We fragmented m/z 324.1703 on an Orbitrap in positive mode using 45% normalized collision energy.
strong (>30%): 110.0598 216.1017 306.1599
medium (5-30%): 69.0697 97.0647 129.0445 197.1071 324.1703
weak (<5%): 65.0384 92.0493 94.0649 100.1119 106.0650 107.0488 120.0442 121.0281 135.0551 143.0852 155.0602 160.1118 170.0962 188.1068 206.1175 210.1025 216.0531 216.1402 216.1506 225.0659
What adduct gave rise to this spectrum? [M+H]+. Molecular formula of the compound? C19H21N3O2. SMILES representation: N(C(=O)C1CCCC1)c1cccc(C(=O)Nc2cc(C)ccn2)c1.
